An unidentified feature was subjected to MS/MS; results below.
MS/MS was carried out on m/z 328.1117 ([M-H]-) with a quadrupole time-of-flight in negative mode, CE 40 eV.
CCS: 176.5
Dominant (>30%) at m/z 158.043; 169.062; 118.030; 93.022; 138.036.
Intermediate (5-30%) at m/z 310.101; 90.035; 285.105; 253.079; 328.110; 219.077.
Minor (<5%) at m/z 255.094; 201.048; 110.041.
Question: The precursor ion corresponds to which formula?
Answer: C14H16F2N3O4-
Question: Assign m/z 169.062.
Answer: C7H9N2O3-
Question: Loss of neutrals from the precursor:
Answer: H2O (water) to 310.101, CHNO (isocyanic acid) to 285.105
Question: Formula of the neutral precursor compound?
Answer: C14H17F2N3O4
Question: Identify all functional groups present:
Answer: amide; pyridine
Question: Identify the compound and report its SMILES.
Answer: O=C(NC1(C(N)=O)CCOCC1)c1ccnc(OCC(F)F)c1
Question: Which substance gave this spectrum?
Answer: N-(4-carbamoyloxan-4-yl)-2-(2,2-difluoroethoxy)pyridine-4-carboxamide
